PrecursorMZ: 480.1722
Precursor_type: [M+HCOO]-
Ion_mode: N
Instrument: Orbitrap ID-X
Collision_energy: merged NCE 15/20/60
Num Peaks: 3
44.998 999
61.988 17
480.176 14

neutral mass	435.1740
precursor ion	C21H27FN5O5S-
formula	C20H26FN5O3S
rdbe	10
groups	amide; aniline nitrogen; sulfonamide; benzene ring; piperidine; piperazine; imidazole
name	1-(4-FLUOROPHENYL)-4-{1-[(1-METHYL-1H-IMIDAZOL-4-YL)SULFONYL]PIPERIDINE-4-CARBONYL}PIPERAZINE
smiles	Cn1cnc(S(=O)(=O)N2CCC(C(=O)N3CCN(c4ccc(F)cc4)CC3)CC2)c1
